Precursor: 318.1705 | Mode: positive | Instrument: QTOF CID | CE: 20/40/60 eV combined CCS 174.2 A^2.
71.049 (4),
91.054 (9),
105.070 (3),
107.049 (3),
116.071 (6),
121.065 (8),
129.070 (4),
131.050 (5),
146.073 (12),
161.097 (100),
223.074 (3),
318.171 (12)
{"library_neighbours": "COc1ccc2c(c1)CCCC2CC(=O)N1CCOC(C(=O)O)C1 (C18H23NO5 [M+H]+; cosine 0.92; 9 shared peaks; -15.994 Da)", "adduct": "[M+H]+", "candidate_formulas": "C18H23NO4 (+1.6 ppm), C16H25F2NOS (+2.3 ppm), C12H24N5O3P (+4.9 ppm), C8H25Cl2N9 (+7.0 ppm); 26 CHNOPSFCl formulas within 10 ppm", "formula": "C18H23NO4", "precursor_ion": "C18H24NO4+", "fragments": "161.097 C11H13O+, 146.073 C10H10O+, 121.065 C8H9O+, 116.071 C5H10NO2+, 91.054 C7H7+", "diagnostic_ions": "91.054 = benzyl/tropylium", "rdbe": "8", "groups": "carboxylic acid; amide; methoxy; benzene ring; pyrrolidine", "smiles": "COc1ccc2c(c1)CCCC2CC(=O)N1CCC(C(=O)O)C1"}
